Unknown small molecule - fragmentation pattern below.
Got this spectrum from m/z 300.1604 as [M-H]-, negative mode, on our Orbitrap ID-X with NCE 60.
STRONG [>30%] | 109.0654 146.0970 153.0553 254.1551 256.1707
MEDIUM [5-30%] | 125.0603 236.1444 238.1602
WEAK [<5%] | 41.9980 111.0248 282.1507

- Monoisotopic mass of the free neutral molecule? 301.1678
- Formula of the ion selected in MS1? C18H22NO3-
- For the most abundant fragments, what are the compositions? 256.1707 C17H22NO-; 254.1551 C17H20NO-; 238.1602 C17H20N-; 236.1444 C17H18N-; 153.0553 C8H9O3-; 146.0970 C10H12N-; 125.0603 C7H9O2-; 109.0654 C7H9O-
- Can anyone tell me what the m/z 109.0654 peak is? C7H9O-
- Losses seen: CO2 (carbon dioxide) to 256.1707; CH2O2 (formic acid (or H2O + CO)) to 254.1551
- Do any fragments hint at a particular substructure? 41.9980 = cyanate
- Anyone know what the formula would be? C18H23NO3
- rdbe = 8
- Functional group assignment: carboxylic acid; amide; benzene ring
- SMILES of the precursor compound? c12cccc(NC(=O)C3CCCCC3C(=O)O)c1CCCC2
- Which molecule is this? 2-(5,6,7,8-tetrahydronaphthalen-1-ylcarbamoyl)cyclohexanecarboxylic acid
